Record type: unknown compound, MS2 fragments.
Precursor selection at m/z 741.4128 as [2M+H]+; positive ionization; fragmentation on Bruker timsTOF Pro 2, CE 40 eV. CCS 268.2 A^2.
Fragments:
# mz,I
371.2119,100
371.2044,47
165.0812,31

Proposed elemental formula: C17H30N4O3S. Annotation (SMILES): CC(C)Cn1ncc(NC(=O)N2CCS(=O)(=O)CC(C)C2)c1C(C)C. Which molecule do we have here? 6-methyl-N-[1-(2-methylpropyl)-5-(propan-2-yl)-1H-pyrazol-4-yl]-1,1-dioxo-1lambda6,4-thiazepane-4-carboxamide.
